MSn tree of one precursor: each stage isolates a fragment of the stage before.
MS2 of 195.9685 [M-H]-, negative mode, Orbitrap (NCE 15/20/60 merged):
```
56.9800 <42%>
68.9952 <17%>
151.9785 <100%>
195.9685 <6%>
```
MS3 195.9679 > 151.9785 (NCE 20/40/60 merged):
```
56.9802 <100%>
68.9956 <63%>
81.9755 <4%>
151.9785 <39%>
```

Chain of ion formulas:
C5HF3NO2S- -(CO2)-> C4HF3NS-
{"formula": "C5H2F3NO2S", "smiles": "O=C(O)c1csc(C(F)(F)F)n1"}
